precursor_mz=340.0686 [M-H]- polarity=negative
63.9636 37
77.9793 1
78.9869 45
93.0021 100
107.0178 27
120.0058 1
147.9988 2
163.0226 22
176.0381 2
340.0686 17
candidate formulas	C15H19NO4S2 (+1.0 ppm), C10H14F3N5O3S (-3.1 ppm), C10H20ClN5O2S2 (+3.5 ppm), C13H10F3N5O3 (+6.8 ppm), C15H16FNO5S (+7.5 ppm); 88 CHNOPSFCl formulas within 10 ppm
formula	C15H19NO4S2
fragments	163.0226 C9H7OS-; 107.0178 C3H7O2S-; 93.0021 C2H5O2S-; 78.9869 CH3O2S-; 63.9636 O2S-
smiles	CCS(=O)(=O)CC(C)NC(=O)c1ccc(-c2ccc(C)o2)s1
name	N-[1-(ethanesulfonyl)propan-2-yl]-5-(5-methylfuran-2-yl)thiophene-2-carboxamide
instrument	Bruker timsTOF Pro 2
collision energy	20/40/60 eV combined
ccs	184.8
